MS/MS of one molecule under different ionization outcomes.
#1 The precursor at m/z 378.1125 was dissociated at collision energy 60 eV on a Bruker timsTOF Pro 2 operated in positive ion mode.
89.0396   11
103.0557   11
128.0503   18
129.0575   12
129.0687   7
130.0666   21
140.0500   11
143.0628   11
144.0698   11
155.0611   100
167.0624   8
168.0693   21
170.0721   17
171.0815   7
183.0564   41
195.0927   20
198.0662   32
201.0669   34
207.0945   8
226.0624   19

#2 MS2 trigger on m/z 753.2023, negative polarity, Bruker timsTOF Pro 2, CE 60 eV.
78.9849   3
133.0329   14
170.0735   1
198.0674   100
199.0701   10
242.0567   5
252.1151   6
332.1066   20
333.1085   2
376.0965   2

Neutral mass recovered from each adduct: 377.1052 from 378.1125 as [M+H]+, 377.1048 from 753.2023 as [2M-H]-.
Formula:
C17H19N3O5S
Identify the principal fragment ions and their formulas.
from the [M+H]+ precursor, 198.0662 C11H8N3O+, 170.0721 C10H8N3+, 155.0611 C10H7N2+, 128.0503 C9H6N+, 89.0396 C7H5+
Deduced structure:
c1(CNC(=O)C2(S(C)(=O)=O)CCC2)cccc(-n2ccc(C(=O)O)n2)c1
Molecule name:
1-(3-{[(1-methanesulfonylcyclobutyl)formamido]methyl}phenyl)-1H-pyrazole-3-carboxylic acid
